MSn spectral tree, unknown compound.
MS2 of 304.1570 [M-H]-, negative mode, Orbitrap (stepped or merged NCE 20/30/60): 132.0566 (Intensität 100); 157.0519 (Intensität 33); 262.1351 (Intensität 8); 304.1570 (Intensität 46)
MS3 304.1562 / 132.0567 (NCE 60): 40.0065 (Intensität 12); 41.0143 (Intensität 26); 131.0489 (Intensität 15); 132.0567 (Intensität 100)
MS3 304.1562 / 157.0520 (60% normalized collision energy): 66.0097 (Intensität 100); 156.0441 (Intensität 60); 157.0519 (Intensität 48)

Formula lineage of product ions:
C18H18N5-, minus C11H12N2 gives C7H6N3-
C18H18N5-, minus C10H13N gives C8H5N4-
Formula: C18H19N5
Smiles: CC(C)c1ccc(C2N=C(N)Nc3nc4ccccc4n32)cc1
